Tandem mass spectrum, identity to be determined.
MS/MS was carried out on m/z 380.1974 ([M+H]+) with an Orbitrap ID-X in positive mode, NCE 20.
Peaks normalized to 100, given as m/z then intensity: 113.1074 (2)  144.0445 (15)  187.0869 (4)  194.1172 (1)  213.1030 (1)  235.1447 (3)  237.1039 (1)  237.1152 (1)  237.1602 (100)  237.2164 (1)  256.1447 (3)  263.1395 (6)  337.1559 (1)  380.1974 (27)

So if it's [M+H]+, the molecule itself is 380.1974 - 1.0073 = 379.1901 Da.
Tolerance 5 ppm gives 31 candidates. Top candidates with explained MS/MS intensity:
C22H25N3O3 +1.4 ppm, 98%
C19H26FN3O4 -1.6 ppm, 99%
C10H28F2N7O4P -1.9 ppm, 88%
C17H26ClN7O +3.7 ppm, 93%
C16H26N7O2P +4.1 ppm, 94%
Tied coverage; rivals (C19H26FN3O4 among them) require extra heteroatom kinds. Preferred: C22H25N3O3, +1.4 ppm, RDBE 12.
Main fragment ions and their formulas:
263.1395 C14H19N2O3+, loss of C8H7N
237.1602 C13H21N2O2+, loss of C9H5NO
187.0869 C11H11N2O+, loss of C11H15NO2
144.0445 C9H6NO+, loss of C13H20N2O2
Fragments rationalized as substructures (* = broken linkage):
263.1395 *C(=O)N1CCN(CCOc2ccc(OC)cc2)CC1
237.1602 *N1CCN(CCOc2ccc(OC)cc2)CC1
144.0445 *C(=O)c1cc2ccccc2[nH]1
Structure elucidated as COc1ccc(OCCN2CCN(C(=O)c3cc4ccccc4[nH]3)CC2)cc1; its formula is C22H25N3O3.
